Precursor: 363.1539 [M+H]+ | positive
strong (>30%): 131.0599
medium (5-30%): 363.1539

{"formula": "C17H17F3N6", "precursor_ion": "C17H18F3N6+", "fragments": "131.0599 C8H7N2+", "rdbe": "11", "smiles": "FC(F)(F)c1cc(N2CCN(Cc3cn4ccccc4n3)CC2)ncn1", "instrument": "Orbitrap ID-X", "collision_energy": "NCE 30"}
